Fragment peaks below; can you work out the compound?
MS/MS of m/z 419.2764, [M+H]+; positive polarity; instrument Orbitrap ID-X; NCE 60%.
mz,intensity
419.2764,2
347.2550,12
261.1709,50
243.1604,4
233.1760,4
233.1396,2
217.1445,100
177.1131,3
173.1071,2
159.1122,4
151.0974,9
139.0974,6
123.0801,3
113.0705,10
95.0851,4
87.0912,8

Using [M+H]+, the arithmetic 419.2764 - 1.0073 gives 418.2691 Da for M.
Candidates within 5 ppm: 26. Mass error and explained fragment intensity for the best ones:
C21H34N6O3 -0.3 ppm, 100%
C12H36FN10O3P -0.5 ppm, 83%
C21H42N2O2S2 +0.8 ppm, 42%
C15H35N10O2P +2.2 ppm, 29%
C19H39N4O4P -4.2 ppm, 26%
Scoring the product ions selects C21H34N6O3 (mass error -0.3 ppm, RDBE 8).
Given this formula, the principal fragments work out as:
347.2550 C18H31N6O+, loss of C3H4O2
261.1709 C14H21N4O+, loss of C7H14N2O2
217.1445 C12H17N4+, loss of C9H18N2O3
151.0974 C7H11N4+, loss of C14H24N2O3
113.0705 C5H9N2O+, loss of C16H26N4O2
Substructures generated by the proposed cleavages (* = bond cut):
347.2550 *N1CCN(C(=O)CCC2CCCN(c3cc(NCC)ncn3)C2)CC1
261.1709 *C(=O)CCC1CCCN(c2cc(NCC)ncn2)C1
217.1445 *CC1CCCN(c2cc(NCC)ncn2)C1
Best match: CCNc1cc(N2CCCC(CCC(=O)N3CCN(C(=O)OCC)CC3)C2)ncn1 [C21H34N6O3]
